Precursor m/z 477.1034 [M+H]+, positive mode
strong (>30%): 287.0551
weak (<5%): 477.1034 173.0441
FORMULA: C22H20O12
CLASS: Flavonoids
NP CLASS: Shikimates and Phenylpropanoids > Flavonoids > Flavones
SMILES: COC(=O)C1OC(Oc2cc3oc(-c4ccc(O)cc4)cc(=O)c3c(O)c2O)C(O)C(O)C1O
NAME: Scutellarin methylester
REPORTED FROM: Scoparia dulcis
INSTRUMENT: Orbitrap ID-X
COLLISION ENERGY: NCE 20
